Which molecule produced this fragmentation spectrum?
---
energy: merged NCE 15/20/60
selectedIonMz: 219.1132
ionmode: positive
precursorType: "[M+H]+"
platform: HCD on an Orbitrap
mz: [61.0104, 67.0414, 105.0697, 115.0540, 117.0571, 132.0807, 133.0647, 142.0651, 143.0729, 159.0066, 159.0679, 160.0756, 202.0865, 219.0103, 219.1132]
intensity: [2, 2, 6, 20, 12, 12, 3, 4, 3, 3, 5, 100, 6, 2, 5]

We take [M+H]+, so the intact neutral weighs 219.1132 - 1.0073 = 218.1059 Da.
Candidate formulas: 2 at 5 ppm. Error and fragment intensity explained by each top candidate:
C12H14N2O2 +1.8 ppm, 97%
C9H15FN2O3 -3.4 ppm, 1%
Under C12H14N2O2, m/z 160.0756 reads as C10H10NO+; under C9H15FN2O3 it has no valid formula.
With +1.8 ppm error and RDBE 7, C12H14N2O2 fits the fragments better than the alternatives.
Fragments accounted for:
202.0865 C12H12NO2+, loss of ammonia (H3N)
160.0756 C10H10NO+, loss of C2H5NO
159.0679 C10H9NO+, loss of C2H6NO
142.0651 C10H8N+, loss of C2H7NO2
132.0807 C9H10N+, loss of C3H5NO2
117.0571 C8H7N+, loss of C4H8NO2
115.0540 C9H7+, loss of C3H8N2O2
Bond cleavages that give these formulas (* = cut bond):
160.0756 *CCc1c[nH]c2ccc(O)cc12
159.0679 *CCc1c[nH]c2ccc(O)cc12
142.0651 *CCc1c[nH]c2ccc(*)cc12
132.0807 *Cc1c[nH]c2ccc(*)cc12
Compound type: Indoles and derivatives / Hydroxyindoles
Where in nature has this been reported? Homo sapiens
Top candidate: N-Acetyl-5-hydroxytryptamine, C12H14N2O2, SMILES CC(=O)NCCc1c[nH]c2ccc(O)cc12
Closely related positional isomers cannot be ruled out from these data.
